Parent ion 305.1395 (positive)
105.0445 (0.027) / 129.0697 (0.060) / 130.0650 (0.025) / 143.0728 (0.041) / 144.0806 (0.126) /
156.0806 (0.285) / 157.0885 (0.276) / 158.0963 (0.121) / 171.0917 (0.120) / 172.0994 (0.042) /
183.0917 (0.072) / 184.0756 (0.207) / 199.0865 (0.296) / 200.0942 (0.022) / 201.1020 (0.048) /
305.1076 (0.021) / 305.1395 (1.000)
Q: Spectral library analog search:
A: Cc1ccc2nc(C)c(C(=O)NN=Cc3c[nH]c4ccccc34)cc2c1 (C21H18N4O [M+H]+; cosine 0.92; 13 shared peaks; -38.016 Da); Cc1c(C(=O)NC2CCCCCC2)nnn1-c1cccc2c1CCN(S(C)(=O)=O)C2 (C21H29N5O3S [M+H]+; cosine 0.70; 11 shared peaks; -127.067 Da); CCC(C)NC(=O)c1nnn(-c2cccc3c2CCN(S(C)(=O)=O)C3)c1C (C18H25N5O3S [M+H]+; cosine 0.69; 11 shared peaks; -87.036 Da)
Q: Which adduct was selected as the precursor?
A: [M+H]+
Q: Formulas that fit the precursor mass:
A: C14H21FO6 (0.0 ppm), C18H16N4O (-0.6 ppm), C8H14F2N10O (+0.7 ppm), C12H21ClF4N2 (-2.4 ppm); 19 CHNOPSFCl formulas within 5 ppm
Q: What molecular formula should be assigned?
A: C18H16N4O
Q: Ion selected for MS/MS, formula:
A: C18H17N4O+
Q: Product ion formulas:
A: 199.0865 C12H11N2O+; 157.0885 C11H11N+; 156.0806 C11H10N+
Q: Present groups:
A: amide; benzene ring; pyridine
Q: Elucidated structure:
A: Cc1ccc2nc(C)c(C(=O)NN=Cc3cccnc3)cc2c1
Q: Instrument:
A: Orbitrap ID-X
Q: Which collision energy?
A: stepped or merged NCE 20/45/60
